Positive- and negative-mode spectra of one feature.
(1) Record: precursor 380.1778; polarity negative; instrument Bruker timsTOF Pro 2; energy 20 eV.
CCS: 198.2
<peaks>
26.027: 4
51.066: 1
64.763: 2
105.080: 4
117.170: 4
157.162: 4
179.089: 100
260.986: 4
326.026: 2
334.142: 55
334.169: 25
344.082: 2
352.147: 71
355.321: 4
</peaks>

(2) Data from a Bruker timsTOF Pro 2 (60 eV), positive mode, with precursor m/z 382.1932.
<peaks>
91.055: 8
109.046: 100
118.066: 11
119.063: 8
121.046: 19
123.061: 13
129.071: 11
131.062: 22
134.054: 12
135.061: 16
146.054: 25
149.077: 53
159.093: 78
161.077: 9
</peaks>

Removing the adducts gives 381.1851 from 380.1778 as [M-H]-; 381.1859 from 382.1932 as [M+H]+.
{"formula": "C22H24FN3O2", "fragments": "from the [M+H]+ precursor, 149.077 C10H10F+, 146.054 C10H7F+, 135.061 C9H8F+, 121.046 C8H6F+, 109.046 C7H6F+", "smiles": "CCn1c(CNC(=O)C2(c3cccc(F)c3)CCOCC2)nc2ccccc21"}
